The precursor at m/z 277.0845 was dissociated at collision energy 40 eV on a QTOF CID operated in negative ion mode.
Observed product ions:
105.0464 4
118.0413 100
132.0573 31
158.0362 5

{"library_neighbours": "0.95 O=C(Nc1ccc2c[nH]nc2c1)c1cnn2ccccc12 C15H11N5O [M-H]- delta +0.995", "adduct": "[M-H]-", "candidate_formulas": "C14H10N6O (+0.6 ppm), C5H17Cl2FN8 (-7.0 ppm), C16H16F2S (-8.3 ppm); 34 CHNOPSFCl formulas within 10 ppm", "formula": "C14H10N6O", "fragments": "158.0362 C8H4N3O-, 132.0573 C7H6N3-, 118.0413 C6H4N3-", "groups": "amide, benzene ring, pyrazole, pyrimidine", "smiles": "O=C(Nc1cccc2cn[nH]c12)c1cnn2cccnc12"}
